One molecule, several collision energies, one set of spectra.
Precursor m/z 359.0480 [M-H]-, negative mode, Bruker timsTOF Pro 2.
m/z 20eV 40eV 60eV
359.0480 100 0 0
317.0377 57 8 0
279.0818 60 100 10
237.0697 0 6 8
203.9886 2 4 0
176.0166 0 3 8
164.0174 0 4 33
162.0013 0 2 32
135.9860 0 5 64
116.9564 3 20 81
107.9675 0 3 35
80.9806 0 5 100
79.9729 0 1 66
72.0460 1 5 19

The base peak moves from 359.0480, C14H16ClN2O5S-, at the lowest energy to 80.9806, C4HS-, at the highest.
{"fragments": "317.0377 C12H14ClN2O4S-; 279.0818 C13H15N2O3S-; 164.0174 C8H6NOS-; 162.0013 C8H4NOS-; 135.9860 C6H2NOS-; 116.9564 C4H2ClS-; 80.9806 C4HS-; 79.9729 C4S-", "formula": "C14H17ClN2O5S", "smiles": "s1c(Cl)ccc1C(=O)N1CCOC(CN(CC(=O)O)C(C)=O)C1"}
